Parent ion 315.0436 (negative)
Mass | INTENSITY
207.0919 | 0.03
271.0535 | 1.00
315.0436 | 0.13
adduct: [M-H]-
candidate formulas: C13H14F2N2OS2 (-2.2 ppm), C15H12N2O4S (-2.9 ppm), C8H14F5O5P (+3.1 ppm), C7H11ClF2N6O4 (+3.3 ppm), C12H14Cl2N4O2 (+4.7 ppm); 41 CHNOPSFCl formulas within 5 ppm
formula: C15H12N2O4S
smiles: CN(C1=NS(=O)(=O)c2ccccc21)c1ccccc1C(=O)O
name: 2-[(1,1-dioxido-1,2-benzisothiazol-3-yl)(methyl)amino]benzoic acid
instrument: Orbitrap ID-X
collision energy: 15% (normalized)
